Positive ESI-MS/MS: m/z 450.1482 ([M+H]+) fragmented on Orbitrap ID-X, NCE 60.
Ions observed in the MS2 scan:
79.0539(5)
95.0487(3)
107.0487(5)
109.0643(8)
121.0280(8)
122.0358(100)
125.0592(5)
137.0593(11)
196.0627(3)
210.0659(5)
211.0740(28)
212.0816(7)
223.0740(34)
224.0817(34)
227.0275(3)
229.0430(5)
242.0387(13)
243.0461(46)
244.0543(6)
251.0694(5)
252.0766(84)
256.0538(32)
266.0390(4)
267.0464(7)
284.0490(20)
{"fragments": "284.0490 C14H10N3O2S+, 256.0538 C13H10N3OS+, 244.0543 C12H10N3OS+, 242.0387 C12H8N3OS+, 137.0593 C8H9O2+, 121.0280 C7H5O2+, 109.0643 C7H9O+, 107.0487 C7H7O+", "formula": "C24H23N3O4S", "smiles": "COc1ccccc1OCC(=O)Nc1ccc2c(c1)Sc1ncccc1C(=O)N2C(C)C"}
